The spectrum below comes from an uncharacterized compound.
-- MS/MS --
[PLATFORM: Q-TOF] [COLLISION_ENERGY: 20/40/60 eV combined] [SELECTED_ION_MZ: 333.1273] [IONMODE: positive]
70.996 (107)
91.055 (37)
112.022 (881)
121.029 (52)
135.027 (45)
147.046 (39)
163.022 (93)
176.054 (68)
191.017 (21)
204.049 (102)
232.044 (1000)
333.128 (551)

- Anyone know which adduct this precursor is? [M+H]+
- Identify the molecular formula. C17H20N2O3S
- SMILES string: Cc1nc(COc2cccc(C(=O)NCC3CCOC3)c2)cs1
